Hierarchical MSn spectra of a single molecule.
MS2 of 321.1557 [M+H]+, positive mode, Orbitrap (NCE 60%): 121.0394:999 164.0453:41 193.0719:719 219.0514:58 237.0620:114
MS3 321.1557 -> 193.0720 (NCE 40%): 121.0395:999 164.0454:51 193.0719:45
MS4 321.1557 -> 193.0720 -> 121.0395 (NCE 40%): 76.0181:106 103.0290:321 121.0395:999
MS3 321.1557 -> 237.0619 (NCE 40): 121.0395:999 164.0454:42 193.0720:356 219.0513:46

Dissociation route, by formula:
C15H21N4O4+ -(C7H12O2)-> C8H9N4O2+
C15H21N4O4+ -(C6H12)-> C9H9N4O4+
Q: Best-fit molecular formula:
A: C15H20N4O4
Q: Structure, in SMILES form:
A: c1(-c2noc(CNC(=O)OC(C)(C)C)n2)ccc(OCC)nc1
